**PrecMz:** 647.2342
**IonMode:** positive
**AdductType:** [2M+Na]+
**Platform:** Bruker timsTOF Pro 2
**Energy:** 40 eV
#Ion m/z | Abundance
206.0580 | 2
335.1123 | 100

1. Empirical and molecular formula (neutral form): C16H16N4O3
2. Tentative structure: CCn1cc(C#N)c(=O)n(CC(=O)N(C)c2ccccc2)c1=O
